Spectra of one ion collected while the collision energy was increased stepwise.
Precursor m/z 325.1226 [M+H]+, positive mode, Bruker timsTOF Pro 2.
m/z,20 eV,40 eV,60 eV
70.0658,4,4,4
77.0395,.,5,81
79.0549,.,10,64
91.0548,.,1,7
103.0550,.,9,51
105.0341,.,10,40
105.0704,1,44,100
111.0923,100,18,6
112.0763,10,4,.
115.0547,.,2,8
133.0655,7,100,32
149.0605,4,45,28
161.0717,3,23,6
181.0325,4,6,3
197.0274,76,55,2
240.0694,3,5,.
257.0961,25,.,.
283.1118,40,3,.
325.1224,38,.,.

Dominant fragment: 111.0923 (C6H11N2+) at low energy, 105.0704 (C8H9+) at high energy.
FRAGMENTS	283.1118 C13H19N2O3S+, 257.0961 C11H17N2O3S+, 197.0274 C9H9O3S+, 133.0655 C9H9O+, 112.0763 C6H10NO+, 111.0923 C6H11N2+, 105.0704 C8H9+, 105.0341 C7H5O+
FORMULA	C15H20N2O4S
SMILES	CC1CC(=O)NCCN1S(=O)(=O)c1ccc2c(c1)CCCO2
NAME	1-(3,4-dihydro-2H-1-benzopyran-6-sulfonyl)-7-methyl-1,4-diazepan-5-one
